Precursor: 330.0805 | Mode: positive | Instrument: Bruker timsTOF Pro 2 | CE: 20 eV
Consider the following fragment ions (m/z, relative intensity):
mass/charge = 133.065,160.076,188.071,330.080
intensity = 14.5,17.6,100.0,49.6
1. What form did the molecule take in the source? [M+H]+
2. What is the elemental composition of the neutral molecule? C17H15NO4S
3. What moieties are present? sulfone, methoxy, benzene ring
4. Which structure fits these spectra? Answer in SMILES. COc1ccc(-c2nc(CS(=O)(=O)c3ccccc3)co2)cc1
5. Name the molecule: 4-[(benzenesulfonyl)methyl]-2-(4-methoxyphenyl)-1,3-oxazole
